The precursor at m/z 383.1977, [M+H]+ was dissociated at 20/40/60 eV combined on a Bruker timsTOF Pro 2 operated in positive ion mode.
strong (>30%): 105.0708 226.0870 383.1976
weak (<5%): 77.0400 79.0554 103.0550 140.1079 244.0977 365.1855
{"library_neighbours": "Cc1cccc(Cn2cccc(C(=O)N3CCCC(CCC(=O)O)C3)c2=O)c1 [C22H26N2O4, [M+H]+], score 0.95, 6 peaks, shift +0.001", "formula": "C22H26N2O4", "fragments": "244.0977 C14H14NO3+, 226.0870 C14H12NO2+, 105.0708 C8H9+, 79.0554 C6H7+, 77.0400 C6H5+", "rdbe": "11", "smiles": "c1c(C)cccc1Cn1cccc(C(=O)N2CCCCC2CCC(=O)O)c1=O"}
